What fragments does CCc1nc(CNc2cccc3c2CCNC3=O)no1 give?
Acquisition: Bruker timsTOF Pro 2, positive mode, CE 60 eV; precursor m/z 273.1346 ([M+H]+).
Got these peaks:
77.0393 28
91.0547 20
103.0546 27
104.0505 54
105.0577 28
115.0546 30
116.0504 43
117.0578 100
118.0653 27
130.0656 44
131.0610 66
142.0529 21
143.0609 20
144.0451 43
160.0639 89
